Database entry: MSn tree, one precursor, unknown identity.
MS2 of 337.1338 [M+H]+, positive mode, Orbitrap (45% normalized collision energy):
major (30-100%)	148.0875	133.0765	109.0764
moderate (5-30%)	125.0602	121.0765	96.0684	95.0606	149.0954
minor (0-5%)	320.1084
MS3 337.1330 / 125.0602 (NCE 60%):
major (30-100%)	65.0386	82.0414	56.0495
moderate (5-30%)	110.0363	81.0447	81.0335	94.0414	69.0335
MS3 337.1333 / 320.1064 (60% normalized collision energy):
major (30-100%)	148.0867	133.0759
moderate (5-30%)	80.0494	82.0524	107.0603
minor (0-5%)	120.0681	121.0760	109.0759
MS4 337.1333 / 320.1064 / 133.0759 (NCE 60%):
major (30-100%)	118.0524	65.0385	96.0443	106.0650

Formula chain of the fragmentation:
C15H21N4O3S+, minus H3N gives C15H18N3O3S+, minus C7H9NO3S gives C8H9N2+
Formula: C15H20N4O3S
Smiles: C1C(N)C(c2cn(C)cn2)CN1S(=O)(=O)c1cccc(OC)c1
